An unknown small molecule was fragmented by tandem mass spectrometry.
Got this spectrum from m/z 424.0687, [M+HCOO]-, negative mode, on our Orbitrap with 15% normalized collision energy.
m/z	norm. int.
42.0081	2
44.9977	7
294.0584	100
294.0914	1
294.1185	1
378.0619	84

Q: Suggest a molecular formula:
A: C21H17NO2S2
Q: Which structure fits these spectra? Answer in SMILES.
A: O=C(NCC(O)(c1ccsc1)c1cccs1)c1cccc2ccccc12
